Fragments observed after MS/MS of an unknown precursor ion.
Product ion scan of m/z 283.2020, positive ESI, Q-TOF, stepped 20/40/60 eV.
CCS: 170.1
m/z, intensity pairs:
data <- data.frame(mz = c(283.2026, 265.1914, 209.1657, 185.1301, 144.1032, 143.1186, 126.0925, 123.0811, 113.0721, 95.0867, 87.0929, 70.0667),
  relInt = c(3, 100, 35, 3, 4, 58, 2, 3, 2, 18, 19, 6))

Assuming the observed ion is [M+H]+, M is 283.2020 - 1.0073 = 282.1947 Da.
10 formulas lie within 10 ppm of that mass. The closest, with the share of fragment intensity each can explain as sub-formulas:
C8H26N8OS -1.1 ppm, 88%
C15H26N2O3 +1.3 ppm, 100%
C9H27N6O2P +5.0 ppm, 88%
C8H23FN8O2 +6.8 ppm, 90%
Looks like C15H26N2O3 is the answer: fragments fit, +1.3 ppm, RDBE 4.
The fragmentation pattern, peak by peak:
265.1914 C15H25N2O2+, loss of water (H2O)
209.1657 C12H21N2O+, loss of C3H6O2 (methyl acetate or propionic acid)
144.1032 C7H14NO2+, loss of C8H13NO
143.1186 C7H15N2O+, loss of C8H12O2
123.0811 C8H11O+, loss of C7H16N2O2
95.0867 C7H11+, loss of C8H16N2O3
87.0929 C4H11N2+, loss of C11H16O3
70.0667 C4H8N+, loss of C11H19NO3; pyrrolinium (proline/pyrrolidine immonium)
The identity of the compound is C1CCCCC1(O)CC(=O)NC1CCN(C(=O)CC)C1, formula C15H26N2O3.
